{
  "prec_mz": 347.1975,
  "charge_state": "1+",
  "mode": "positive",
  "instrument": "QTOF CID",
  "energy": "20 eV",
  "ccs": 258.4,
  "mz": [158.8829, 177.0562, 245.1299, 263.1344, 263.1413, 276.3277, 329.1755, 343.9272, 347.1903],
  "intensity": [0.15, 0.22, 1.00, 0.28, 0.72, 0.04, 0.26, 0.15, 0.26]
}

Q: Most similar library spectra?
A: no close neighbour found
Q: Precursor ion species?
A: [M+H]+
Q: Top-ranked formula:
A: C19H26N2O4
Q: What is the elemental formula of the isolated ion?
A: C19H27N2O4+
Q: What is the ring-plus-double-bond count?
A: 8
Q: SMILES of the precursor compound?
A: CC(C)(C)C(=O)N1CCN(C(=O)CCc2ccc(C(=O)O)cc2)CC1
